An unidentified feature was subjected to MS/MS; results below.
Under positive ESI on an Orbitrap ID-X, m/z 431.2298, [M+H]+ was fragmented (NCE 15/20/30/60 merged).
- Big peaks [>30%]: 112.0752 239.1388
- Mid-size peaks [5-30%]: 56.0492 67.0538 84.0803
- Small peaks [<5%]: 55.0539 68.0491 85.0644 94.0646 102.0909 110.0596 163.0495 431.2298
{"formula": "C22H30N4O5", "name": "1-[3-(4-ETHOXY-3-METHOXYPHENYL)-1,2,4-OXADIAZOL-5-YL]-N-[(OXOLAN-2-YL)METHYL]PIPERIDINE-4-CARBOXAMIDE", "smiles": "CCOc1ccc(-c2noc(N3CCC(C(=O)NCC4CCCO4)CC3)n2)cc1OC"}
